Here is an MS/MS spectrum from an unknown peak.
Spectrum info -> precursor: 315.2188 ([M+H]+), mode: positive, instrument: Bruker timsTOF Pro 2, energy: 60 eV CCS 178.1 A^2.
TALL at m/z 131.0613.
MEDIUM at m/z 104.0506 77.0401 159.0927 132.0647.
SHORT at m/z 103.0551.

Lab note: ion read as [M+H]+, so M = 315.2188 - 1.0073 = 314.2115 Da.
For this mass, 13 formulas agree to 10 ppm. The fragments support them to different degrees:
C15H27FN4O2 -0.9 ppm, 13%
C18H26N4O +2.7 ppm, 95%
C8H24F2N10O +4.0 ppm, 15%
C11H23FN10 +7.7 ppm, 24%
Formula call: C18H26N4O | +2.7 ppm | RDBE 8
Product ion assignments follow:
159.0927 C10H11N2+, loss of C8H16N2O
131.0613 C8H7N2+, loss of C10H20N2O
104.0506 C7H6N+, loss of C11H21N3O
77.0401 C6H5+, loss of C12H22N4O; phenyl
Fragment-to-structure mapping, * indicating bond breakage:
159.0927 *Cc1nn(CC)c2ccccc12
Compound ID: 2-{1-[(1-ethyl-1H-indazol-3-yl)methyl]piperidin-4-yl}-N-methylacetamide; molecular formula C18H26N4O; SMILES CCn1nc(CN2CCC(CC(=O)NC)CC2)c2ccccc21
Positional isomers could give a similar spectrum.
